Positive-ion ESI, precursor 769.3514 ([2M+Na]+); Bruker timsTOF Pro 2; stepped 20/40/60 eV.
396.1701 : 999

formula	C20H24FN3O3
precursor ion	C40H48F2N6NaO6+
